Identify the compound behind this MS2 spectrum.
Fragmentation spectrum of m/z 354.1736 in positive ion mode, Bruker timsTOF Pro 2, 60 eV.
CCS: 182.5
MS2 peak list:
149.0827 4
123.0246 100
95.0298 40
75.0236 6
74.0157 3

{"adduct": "[M+H]+", "formula": "C19H20FN5O", "smiles": "Cc1nnc(NC2CCN(C(=O)c3ccccc3F)CC2)c(C#N)c1C", "name": "3-{[1-(2-fluorobenzoyl)piperidin-4-yl]amino}-5,6-dimethylpyridazine-4-carbonitrile"}
